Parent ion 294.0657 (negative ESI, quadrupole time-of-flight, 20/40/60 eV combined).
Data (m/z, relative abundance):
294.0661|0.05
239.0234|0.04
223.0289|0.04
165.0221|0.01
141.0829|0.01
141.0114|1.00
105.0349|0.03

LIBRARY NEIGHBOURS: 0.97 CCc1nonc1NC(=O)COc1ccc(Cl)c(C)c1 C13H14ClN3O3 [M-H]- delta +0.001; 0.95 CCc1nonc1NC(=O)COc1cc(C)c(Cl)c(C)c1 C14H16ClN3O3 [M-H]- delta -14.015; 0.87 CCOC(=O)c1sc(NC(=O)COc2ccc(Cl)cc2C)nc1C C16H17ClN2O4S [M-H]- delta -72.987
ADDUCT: [M-H]-
NEUTRAL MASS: 295.0724
CANDIDATE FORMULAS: C9H15FN3O5P (-1.2 ppm), C13H14ClN3O3 (+2.1 ppm), C9H7F2N9O (-4.0 ppm), C7H14F4N3O3P (+7.1 ppm), C14H9N5O3 (+8.3 ppm); 44 CHNOPSFCl formulas within 10 ppm
FORMULA: C13H14ClN3O3
FRAGMENTS: 141.0114 C7H6ClO-
GROUPS: amide; benzene ring; aryl chloride
SMILES: CCc1nonc1NC(=O)COc1ccc(Cl)cc1C
